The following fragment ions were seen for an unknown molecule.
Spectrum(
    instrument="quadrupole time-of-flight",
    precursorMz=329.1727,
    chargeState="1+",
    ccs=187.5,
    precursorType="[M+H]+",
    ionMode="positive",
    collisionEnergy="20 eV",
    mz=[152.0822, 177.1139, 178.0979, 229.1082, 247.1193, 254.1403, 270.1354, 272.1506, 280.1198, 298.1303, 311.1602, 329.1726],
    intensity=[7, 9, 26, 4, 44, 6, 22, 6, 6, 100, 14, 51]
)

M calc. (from [M+H]+): 329.1727 - 1.0073 = 328.1654 Da
10 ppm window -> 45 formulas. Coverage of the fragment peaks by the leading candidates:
C13H29FN2O2S2 -0.1 ppm, 70%
C8H22ClFN10O +1.1 ppm, 84%
C16H20N6O2 +2.0 ppm, 92%
C16H28N2OS2 +3.4 ppm, 75%
C13H24ClF3N4 +3.9 ppm, 72%
Fragment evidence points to C16H20N6O2; deviation +2.0 ppm, 10 rings plus double bonds.
Formulas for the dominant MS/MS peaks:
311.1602 C16H19N6O+, loss of water (H2O)
298.1303 C15H16N5O2+, loss of methylamine (CH5N)
280.1198 C15H14N5O+, loss of CH7NO
270.1354 C14H16N5O+, loss of C2H5NO
254.1403 C14H16N5+, loss of C2H5NO2
247.1193 C12H15N4O2+, loss of C4H6N2
178.0979 C9H12N3O+, loss of C7H9N3O
177.1139 C9H13N4+, loss of C7H8N2O2
152.0822 C7H10N3O+, loss of C9H11N3O
Structural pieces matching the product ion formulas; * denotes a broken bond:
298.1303 *C(=O)CC(NC(=O)c1cc(C)nc(C)n1)C(*)c1ccnn1C
270.1354 *CC(NC(=O)c1cc(C)nc(C)n1)C(*)c1ccnn1C
247.1193 *C1C(NC(=O)c2cc(C)nc(C)n2)CC(=O)N1C
178.0979 *C1CC(=O)N(C)C1c1ccnn1C
Structure: Cc1cc(C(=O)NC2CC(=O)N(C)C2c2ccnn2C)nc(C)n1 (C16H20N6O2).
